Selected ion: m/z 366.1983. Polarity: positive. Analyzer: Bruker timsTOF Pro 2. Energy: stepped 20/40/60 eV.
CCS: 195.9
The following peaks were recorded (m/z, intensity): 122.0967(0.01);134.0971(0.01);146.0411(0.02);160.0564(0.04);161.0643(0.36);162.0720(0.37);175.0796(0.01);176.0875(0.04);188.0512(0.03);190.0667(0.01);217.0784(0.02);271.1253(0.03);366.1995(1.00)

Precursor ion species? [M+H]+
Provide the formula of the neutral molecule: C22H24FN3O
Structural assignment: Cc1cc(C(=O)N2CCC(n3c(C)ccc3C)CC2)c2ccc(F)cc2n1
